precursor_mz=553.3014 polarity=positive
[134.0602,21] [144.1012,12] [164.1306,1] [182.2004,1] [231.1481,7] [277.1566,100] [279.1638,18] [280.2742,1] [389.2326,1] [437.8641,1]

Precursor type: [2M+H]+. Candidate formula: C15H20N2O3. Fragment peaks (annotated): 277.1566 C15H21N2O3+; 231.1481 C14H19N2O+; 144.1012 C7H14NO2+; 134.0602 C8H8NO+. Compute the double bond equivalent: 7. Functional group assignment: carboxylic acid, amide, pyridine, piperidine. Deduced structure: C1(C)(C(=O)O)CCN(C(=O)Cc2cnccc2C)CC1. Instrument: Bruker timsTOF Pro 2. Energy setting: 60 eV. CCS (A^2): 219.2.
